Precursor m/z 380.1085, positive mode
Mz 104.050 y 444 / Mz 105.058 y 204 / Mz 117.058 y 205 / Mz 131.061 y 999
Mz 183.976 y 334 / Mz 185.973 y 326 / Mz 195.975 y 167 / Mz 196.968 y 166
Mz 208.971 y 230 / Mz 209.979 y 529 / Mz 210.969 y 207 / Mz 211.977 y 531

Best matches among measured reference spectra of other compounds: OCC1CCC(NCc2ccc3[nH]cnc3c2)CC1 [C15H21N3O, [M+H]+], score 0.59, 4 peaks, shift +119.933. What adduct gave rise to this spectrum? [M+H]+. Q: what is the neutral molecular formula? C16H22BrN5O. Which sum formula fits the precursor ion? C16H23BrN5O+. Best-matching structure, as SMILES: CCC(C)(C)NC(=O)C(C)n1cc(-c2cncc(Br)c2C)nn1. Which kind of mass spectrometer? Bruker timsTOF Pro 2. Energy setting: 60 eV. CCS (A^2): 192.5.
